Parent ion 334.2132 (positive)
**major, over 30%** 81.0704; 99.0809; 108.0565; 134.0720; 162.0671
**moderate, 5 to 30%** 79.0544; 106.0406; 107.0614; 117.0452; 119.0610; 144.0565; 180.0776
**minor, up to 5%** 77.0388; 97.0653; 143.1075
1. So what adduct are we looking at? [M+H]+
2. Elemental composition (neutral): C18H27N3O3
3. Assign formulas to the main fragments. 162.0671 C8H8N3O+; 134.0720 C7H8N3+; 108.0565 C5H6N3+; 99.0809 C6H11O+; 81.0704 C6H9+
4. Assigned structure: CC(OCC1CCCCO1)C(=O)Nc1cc(C#N)cn1C(C)(C)C
5. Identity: N-(1-tert-butyl-4-cyano-1H-pyrrol-2-yl)-2-[(oxan-2-yl)methoxy]propanamide
6. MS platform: Bruker timsTOF Pro 2
7. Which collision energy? 40 eV
8. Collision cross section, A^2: 184.6
